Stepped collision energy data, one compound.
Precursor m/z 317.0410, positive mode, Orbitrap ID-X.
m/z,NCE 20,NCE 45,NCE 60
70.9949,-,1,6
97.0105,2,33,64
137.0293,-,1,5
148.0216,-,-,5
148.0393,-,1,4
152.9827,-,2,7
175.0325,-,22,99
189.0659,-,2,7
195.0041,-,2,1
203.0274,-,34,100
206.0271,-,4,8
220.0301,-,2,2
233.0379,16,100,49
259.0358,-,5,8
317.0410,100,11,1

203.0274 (C10H7N2OS+) becomes the base peak at high energy, while 317.0410 (C15H13N2O2S2+) holds that role at low energy.
1. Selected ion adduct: [M+H]+
2. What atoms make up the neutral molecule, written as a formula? C15H12N2O2S2
3. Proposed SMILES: c1cc(Cc2csc(Nc3ccc4c(c3)OCO4)n2)cs1
